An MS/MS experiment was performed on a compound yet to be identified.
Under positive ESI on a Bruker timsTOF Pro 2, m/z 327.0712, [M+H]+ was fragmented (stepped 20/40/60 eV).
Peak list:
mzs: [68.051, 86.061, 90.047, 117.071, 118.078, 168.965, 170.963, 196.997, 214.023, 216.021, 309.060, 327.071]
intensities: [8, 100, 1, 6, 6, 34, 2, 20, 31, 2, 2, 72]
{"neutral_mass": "326.0630", "precursor_ion": "C14H20BrN2O2+", "fragments": "214.023 C9H13BrN+; 196.997 C9H10Br+; 168.965 C7H6Br+; 86.061 C4H8NO+; 68.051 C4H6N+", "formula": "C14H19BrN2O2", "rdbe": "6", "groups": "amide, alcohol, secondary amine, benzene ring, pyrrolidine, aryl bromide", "smiles": "CC(Cc1ccc(Br)cc1)NC(=O)C1CC(O)CN1"}
